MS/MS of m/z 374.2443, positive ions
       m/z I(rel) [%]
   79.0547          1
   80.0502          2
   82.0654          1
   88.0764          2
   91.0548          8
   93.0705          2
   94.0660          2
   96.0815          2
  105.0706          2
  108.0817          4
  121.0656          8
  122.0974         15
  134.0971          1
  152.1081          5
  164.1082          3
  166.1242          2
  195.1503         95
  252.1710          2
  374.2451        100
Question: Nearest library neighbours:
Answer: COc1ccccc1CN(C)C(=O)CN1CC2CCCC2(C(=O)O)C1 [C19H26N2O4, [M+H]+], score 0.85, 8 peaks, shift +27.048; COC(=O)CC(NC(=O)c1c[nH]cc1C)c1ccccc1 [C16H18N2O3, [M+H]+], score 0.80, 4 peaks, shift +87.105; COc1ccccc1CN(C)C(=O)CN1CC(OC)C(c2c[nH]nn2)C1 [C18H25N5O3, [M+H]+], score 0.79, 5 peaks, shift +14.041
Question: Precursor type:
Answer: [M+H]+
Question: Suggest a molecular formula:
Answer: C21H31N3O3
Question: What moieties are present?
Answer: amide, methoxy, secondary amine, tertiary amine, benzene ring, piperidine, pyrrolidine
Question: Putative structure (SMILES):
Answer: COc1ccccc1CN(C)C(=O)CN1CC2(CCNCC2)C2COCC21
Question: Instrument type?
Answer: Bruker timsTOF Pro 2
Question: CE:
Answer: stepped 20/40/60 eV
Question: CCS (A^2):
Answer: 190.5
